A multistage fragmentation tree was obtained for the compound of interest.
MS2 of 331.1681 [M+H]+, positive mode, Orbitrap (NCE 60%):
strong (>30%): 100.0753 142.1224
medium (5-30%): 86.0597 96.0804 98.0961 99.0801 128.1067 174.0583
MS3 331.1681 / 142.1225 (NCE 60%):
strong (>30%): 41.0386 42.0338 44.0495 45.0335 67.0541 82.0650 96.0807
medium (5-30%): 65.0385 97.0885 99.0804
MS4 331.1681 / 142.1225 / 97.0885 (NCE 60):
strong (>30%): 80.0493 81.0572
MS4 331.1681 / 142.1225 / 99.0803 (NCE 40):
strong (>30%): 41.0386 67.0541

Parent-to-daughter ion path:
C15H27N2O4S+, minus C7H11NO3S gives C8H16NO+, minus C2H5O gives C6H11N+
C15H27N2O4S+, minus C7H11NO3S gives C8H16NO+, minus C2H5N gives C6H11O+
Suggest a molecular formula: C15H26N2O4S. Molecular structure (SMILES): COC1CN(C(=O)CSCC(=O)N2CCOCC2)CCC1C.
